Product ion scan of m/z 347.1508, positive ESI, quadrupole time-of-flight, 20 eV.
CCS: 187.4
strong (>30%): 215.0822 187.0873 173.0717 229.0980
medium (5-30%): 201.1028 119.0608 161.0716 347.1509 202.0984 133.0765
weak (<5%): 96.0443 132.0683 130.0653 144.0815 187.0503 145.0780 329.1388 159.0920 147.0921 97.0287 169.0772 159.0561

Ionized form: [M+H]+
Calculate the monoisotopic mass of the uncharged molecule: 346.1430
Candidate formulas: C14H24Cl2N6 (-1.2 ppm), C20H18N4O2 (+1.6 ppm), C16H26O6S (-4.3 ppm); 72 CHNOPSFCl formulas within 10 ppm
Neutral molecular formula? C20H18N4O2
Elucidated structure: N#CCc1ccc(NC(=O)CCCc2nc(-c3ccccc3)no2)cc1
